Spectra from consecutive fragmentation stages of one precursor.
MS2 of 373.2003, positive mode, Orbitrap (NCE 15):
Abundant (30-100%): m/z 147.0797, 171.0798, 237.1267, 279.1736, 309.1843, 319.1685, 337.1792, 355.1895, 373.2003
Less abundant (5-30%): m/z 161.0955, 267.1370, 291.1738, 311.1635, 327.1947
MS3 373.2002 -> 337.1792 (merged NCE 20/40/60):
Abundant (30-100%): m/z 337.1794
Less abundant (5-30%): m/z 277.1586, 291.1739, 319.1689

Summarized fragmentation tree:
C22H29O5+ -(H4O2)-> C22H25O3+
- What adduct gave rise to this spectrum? [M+H]+
- Predicted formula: C22H28O5
- Class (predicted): Steroids and steroid derivatives / Hydroxysteroids
- Output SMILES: CC1CC2C3CCC4=CC(=O)C=CC4(C)C3C(=O)CC2(C)C1(O)C(=O)CO
- Any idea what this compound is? meprednisone
